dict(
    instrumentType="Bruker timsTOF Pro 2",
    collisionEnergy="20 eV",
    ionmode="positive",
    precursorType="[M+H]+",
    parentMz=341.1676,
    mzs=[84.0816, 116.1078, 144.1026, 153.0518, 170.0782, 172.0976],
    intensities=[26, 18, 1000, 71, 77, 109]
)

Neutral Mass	340.1598
Candidate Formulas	C17H22F2N2O3 (+1.4 ppm), C13H21FN8S (+2.7 ppm), C16H27ClF2O3 (-4.0 ppm); 44 CHNOPSFCl formulas within 10 ppm
Formula	C17H22F2N2O3
Precursor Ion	C17H23F2N2O3+
Smiles	COCC(=O)NC(C(=O)NC1CC1c1ccc(F)cc1F)C(C)C
